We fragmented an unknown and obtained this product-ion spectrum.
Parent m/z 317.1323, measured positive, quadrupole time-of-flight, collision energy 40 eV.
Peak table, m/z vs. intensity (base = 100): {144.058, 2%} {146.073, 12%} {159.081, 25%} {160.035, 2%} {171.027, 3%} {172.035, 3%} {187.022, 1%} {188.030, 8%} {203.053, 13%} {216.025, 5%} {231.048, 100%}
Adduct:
[M+H]+
What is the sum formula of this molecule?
C17H20N2O2S
Can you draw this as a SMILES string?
COc1ccc(-c2cc(C(=O)N3CCC(N)C3)sc2C)cc1
